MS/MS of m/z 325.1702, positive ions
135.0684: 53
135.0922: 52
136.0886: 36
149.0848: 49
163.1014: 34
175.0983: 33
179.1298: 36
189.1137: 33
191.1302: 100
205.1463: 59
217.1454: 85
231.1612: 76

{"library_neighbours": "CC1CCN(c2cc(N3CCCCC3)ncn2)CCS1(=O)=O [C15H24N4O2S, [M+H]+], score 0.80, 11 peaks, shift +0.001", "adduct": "[M+H]+", "formula": "C15H24N4O2S", "fragments": "231.1612 C13H19N4+, 217.1454 C12H17N4+, 205.1463 C11H17N4+, 191.1302 C10H15N4+, 179.1298 C9H15N4+", "rdbe": "6", "name": "2-methyl-4-[6-(3-methylpiperidin-1-yl)pyrimidin-4-yl]-1lambda6-thiomorpholine-1,1-dione", "smiles": "CC1CCCN(c2cc(N3CCS(=O)(=O)C(C)C3)ncn2)C1", "instrument": "Bruker timsTOF Pro 2", "collision_energy": "60 eV", "ccs": "181.2"}
